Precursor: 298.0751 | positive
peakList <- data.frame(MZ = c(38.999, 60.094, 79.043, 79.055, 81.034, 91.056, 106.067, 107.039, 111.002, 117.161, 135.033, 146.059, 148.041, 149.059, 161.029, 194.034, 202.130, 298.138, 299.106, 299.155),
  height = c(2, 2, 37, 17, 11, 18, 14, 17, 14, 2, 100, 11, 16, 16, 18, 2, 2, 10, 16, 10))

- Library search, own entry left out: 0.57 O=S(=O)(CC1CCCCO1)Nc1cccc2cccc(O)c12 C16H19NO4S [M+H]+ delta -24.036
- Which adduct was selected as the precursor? [M+H-H2O]+
- Which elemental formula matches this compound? C13H17NO6S
- Equivalents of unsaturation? 6
- SMILES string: O=C(O)c1cccc(NS(=O)(=O)CC2CCCCO2)c1O
- Record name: 2-hydroxy-3-[(oxan-2-yl)methanesulfonamido]benzoic acid
- Instrument: Bruker timsTOF Pro 2
- Collision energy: stepped 20/40/60 eV
- Collision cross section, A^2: 168.6
